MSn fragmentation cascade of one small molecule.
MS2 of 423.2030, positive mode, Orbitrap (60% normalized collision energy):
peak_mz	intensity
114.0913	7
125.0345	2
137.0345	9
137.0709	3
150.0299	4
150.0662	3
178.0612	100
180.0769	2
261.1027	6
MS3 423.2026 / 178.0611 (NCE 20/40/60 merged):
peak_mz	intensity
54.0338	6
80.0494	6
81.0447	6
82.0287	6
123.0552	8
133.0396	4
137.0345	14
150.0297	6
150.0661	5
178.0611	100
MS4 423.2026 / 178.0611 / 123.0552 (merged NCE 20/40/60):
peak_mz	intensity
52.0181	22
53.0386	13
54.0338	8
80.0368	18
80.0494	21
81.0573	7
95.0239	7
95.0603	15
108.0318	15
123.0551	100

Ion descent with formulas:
C23H27N4O4+, minus C15H19NO2 gives C8H8N3O2+, minus C2HNO gives C6H7N2O+
ADDUCT	[M+H]+
FORMULA	C23H26N4O4
SMILES	c1cccc2c(C3NC(=O)NC4=C3C(=O)N(CCN3CCOCC3)C4)c(OC)ccc12
